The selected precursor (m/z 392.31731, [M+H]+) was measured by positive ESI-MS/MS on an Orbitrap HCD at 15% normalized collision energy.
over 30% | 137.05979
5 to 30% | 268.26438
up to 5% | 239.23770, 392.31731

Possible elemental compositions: C21H42FNO4 (+0.6 ppm), C24H41NO3 (+3.6 ppm), C22H43F2NS (+4.1 ppm); 5 CHNOPSFCl formulas within 5 ppm. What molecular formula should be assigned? C24H41NO3. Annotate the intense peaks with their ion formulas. 268.26438 C17H34NO+; 239.23770 C16H31O+; 137.05979 C8H9O2+. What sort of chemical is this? Benzenoids > Phenols. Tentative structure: CCCCCCCCCCCCCCCC(=O)NCc1ccc(O)c(OC)c1. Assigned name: Palvanil.
